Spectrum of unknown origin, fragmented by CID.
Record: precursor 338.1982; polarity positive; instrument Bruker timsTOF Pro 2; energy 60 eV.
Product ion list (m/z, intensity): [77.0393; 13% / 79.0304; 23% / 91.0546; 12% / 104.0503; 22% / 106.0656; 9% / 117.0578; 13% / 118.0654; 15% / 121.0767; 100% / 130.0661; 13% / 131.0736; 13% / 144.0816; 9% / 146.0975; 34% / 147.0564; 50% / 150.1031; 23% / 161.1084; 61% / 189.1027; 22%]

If [M+H]+ is correct, the neutral compound is 338.1982 - 1.0073 = 337.1909 Da.
23 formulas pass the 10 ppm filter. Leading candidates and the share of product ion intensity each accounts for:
C16H24FN5O2 -1.4 ppm, 100%
C19H23N5O +2.0 ppm, 100%
C17H28N3O2P -2.9 ppm, 100%
C18H28ClN3O -3.5 ppm, 100%
C16H27N5OS -8.0 ppm, 100%
Tied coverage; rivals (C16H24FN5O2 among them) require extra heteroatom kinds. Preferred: C19H23N5O, +2.0 ppm, RDBE 11.
Can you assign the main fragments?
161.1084 C10H13N2+, loss of C9H11N3O
147.0564 C8H7N2O+, loss of C11H17N3
146.0975 C10H12N+, loss of C9H12N4O
121.0767 C7H9N2+, loss of C12H15N3O
79.0304 C4H3N2+, loss of C15H21N3O
Fragment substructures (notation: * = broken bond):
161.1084 *Nc1cccc(N2CCCC2)c1
146.0975 *c1cccc(N2CCCC2)c1
79.0304 *c1cc(*)ncn1
Hence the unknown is O=C(Nc1cccc(N2CCCC2)c1)c1cc(N2CCCC2)ncn1, corresponding to C19H23N5O.
